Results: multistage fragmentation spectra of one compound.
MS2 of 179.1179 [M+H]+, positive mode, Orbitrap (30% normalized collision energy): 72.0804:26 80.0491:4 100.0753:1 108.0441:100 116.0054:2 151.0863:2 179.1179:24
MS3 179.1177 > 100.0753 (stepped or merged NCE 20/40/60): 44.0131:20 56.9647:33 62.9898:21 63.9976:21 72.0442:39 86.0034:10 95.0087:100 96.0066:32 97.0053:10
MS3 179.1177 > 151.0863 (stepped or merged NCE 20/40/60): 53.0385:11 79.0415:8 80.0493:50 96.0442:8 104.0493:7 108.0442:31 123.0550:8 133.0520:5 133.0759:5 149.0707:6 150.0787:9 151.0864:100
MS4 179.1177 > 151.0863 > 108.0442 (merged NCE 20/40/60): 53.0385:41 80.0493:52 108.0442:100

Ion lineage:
C10H15N2O+ -(C5H5N)-> C5H10NO+
C10H15N2O+ -(C2H4)-> C8H11N2O+ -(C2H5N)-> C6H6NO+
Formula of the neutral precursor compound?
C10H14N2O
State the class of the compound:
Pyridinecarboxylic acids and derivatives
Record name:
Nikethamide
Output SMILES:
CCN(CC)C(=O)c1cccnc1
